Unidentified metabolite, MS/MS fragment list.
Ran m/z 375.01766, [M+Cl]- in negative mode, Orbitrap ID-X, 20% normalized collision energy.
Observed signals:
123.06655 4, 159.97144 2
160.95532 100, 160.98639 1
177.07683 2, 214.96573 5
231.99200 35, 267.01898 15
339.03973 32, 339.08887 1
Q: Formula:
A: C14H14Cl2N4O2
Q: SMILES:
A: CC(Oc1cc(Cl)ccc1Cl)C(=O)NN=Cc1ccnn1C
